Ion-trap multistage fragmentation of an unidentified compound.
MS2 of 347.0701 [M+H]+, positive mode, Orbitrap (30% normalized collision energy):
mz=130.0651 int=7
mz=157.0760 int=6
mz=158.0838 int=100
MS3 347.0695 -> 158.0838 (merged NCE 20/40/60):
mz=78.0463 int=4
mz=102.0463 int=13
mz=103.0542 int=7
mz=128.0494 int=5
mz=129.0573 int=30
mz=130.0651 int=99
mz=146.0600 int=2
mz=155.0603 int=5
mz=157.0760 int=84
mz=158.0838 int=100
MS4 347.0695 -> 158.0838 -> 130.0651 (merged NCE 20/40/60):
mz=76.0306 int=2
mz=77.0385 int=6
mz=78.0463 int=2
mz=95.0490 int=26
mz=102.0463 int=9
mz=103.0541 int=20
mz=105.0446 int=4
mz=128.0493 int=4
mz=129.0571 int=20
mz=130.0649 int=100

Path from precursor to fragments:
C16H15N2O5S+ -(C6H5O5S)-> C10H10N2+ -(CH2N)-> C9H8N+
Question: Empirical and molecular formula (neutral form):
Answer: C16H14N2O5S
Question: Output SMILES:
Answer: c1cc(N(C)S(=O)(=O)c2cc(C(=O)O)oc2C)c2ncccc2c1
